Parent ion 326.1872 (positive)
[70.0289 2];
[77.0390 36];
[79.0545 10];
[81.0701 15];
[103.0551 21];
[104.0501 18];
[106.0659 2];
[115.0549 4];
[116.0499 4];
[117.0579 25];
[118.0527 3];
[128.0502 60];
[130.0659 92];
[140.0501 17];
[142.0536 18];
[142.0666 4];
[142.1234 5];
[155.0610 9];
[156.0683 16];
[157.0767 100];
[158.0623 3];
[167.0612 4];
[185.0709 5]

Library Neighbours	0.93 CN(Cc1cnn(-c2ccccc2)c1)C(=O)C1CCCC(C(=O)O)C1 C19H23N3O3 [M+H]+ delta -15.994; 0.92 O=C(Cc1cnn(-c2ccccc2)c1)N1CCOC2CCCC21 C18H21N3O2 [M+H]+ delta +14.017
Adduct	[M+H]+
Candidate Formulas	C19H23N3O2 (+2.8 ppm), C11H28ClN7S (-5.0 ppm), C14H23F4N3O (+6.8 ppm), C16H27N3O2S (-7.6 ppm); 27 CHNOPSFCl formulas within 10 ppm
Formula	C19H23N3O2
Fragments	157.0767 C10H9N2+, 156.0683 C10H8N2+, 142.0536 C9H6N2+, 140.0501 C10H6N+, 128.0502 C9H6N+, 117.0579 C8H7N+, 104.0501 C7H6N+, 77.0390 C6H5+
Diagnostic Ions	77.0390 = phenyl
Groups	amide; benzene ring; morpholine; pyrazole
Smiles	O=C(Cc1cnn(-c2ccccc2)c1)N1CCOC2CCCCC21
Instrument	Bruker timsTOF Pro 2
Collision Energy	60 eV
Ccs	187.7
